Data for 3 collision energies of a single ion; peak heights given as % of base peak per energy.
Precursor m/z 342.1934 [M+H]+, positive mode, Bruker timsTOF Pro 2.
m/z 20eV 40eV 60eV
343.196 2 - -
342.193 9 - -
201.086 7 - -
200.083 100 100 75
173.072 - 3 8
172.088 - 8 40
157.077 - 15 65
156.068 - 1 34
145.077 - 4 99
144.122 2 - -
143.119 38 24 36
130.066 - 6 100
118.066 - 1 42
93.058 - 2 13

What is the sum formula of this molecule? C18H23N5O2. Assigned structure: Cc1c(NC(=O)N2CCN3CCOCC3C2)cnn1-c1ccccc1. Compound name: N-(5-methyl-1-phenyl-1H-pyrazol-4-yl)-octahydropyrazino[2,1-c][1,4]oxazine-8-carboxamide.
